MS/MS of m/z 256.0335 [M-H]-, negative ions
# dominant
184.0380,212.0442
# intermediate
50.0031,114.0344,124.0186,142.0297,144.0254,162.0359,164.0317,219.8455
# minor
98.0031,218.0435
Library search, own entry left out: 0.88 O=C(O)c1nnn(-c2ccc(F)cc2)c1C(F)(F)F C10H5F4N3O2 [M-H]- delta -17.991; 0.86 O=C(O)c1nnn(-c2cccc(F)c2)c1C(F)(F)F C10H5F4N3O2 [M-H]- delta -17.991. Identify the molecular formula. C10H6F3N3O2. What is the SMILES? c1(C(F)(F)F)c(C(=O)O)nnn1-c1ccccc1. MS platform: Orbitrap ID-X. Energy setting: NCE 15/20/60 merged.
